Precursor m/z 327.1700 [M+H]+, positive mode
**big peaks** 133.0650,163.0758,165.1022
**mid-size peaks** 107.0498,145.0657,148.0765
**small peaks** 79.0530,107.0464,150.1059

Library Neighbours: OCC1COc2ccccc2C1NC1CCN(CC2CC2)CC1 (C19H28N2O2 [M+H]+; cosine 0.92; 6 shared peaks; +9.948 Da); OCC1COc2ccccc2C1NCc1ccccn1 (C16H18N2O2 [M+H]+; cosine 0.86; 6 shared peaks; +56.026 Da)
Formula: C19H22N2O3
Fragments: 165.1022 C9H13N2O+; 163.0758 C10H11O2+; 148.0765 C9H10NO+; 133.0650 C9H9O+; 107.0498 C7H7O+
Rdbe: 10
Smiles: CNC(=O)c1cccc(CNC2c3ccccc3OCC2CO)c1
Instrument: Bruker timsTOF Pro 2
Collision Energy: 20 eV
Ccs: 174.3
